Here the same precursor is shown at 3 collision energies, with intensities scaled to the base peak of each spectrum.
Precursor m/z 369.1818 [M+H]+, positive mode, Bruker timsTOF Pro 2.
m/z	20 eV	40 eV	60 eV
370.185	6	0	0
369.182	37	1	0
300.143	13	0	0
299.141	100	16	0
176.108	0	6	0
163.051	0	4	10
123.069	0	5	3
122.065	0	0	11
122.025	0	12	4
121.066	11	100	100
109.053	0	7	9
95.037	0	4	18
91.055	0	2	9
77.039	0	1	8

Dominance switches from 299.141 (C17H19N2O3+) to 121.066 (C8H9O+) across the collision energy range.
{"fragments": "299.141 C17H19N2O3+, 122.025 C6H4NO2+, 121.066 C8H9O+, 95.037 C5H5NO+", "formula": "C21H24N2O4", "smiles": "COc1ccc(CN(C(=O)c2ccnc(OC3CCOC3)c2)C2CC2)cc1"}
